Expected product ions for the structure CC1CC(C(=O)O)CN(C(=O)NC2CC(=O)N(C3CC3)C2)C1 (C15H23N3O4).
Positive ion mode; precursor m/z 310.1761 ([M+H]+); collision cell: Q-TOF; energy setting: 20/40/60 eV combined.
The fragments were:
96.0813 (355, C6H10N+), 98.0969 (245, C6H12N+), 124.0762 (999, C7H10NO+), 141.1027 (220, C7H13N2O+), 169.0976 (228, C8H13N2O2+), 170.0817 (158, C8H12NO3+), 187.1082 (287, C8H15N2O3+), 310.1769 (278, C15H24N3O4+)
